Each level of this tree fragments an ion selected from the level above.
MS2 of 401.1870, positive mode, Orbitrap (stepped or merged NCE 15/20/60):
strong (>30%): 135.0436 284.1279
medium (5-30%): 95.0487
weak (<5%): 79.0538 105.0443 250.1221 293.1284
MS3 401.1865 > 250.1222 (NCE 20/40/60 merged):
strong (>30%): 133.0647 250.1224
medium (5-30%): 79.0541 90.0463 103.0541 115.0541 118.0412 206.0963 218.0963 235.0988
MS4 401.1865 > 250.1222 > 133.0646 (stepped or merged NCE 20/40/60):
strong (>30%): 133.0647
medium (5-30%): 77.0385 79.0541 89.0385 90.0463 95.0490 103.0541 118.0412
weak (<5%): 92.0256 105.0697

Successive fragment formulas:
C25H25N2O3+ -(C8H9NO2)-> C17H16NO+ -(C8H7N)-> C9H9O+
Q: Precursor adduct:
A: [M+H]+
Q: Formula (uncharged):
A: C25H24N2O3
Q: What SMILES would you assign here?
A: COc1ccc(C(CNC(=O)c2ccccc2OC)c2c[nH]c3ccccc23)cc1
